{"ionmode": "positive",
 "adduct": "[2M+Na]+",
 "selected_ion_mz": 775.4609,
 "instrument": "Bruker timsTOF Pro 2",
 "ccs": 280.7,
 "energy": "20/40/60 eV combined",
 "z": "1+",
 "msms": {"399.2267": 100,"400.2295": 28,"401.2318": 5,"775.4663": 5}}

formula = C21H32N2O4
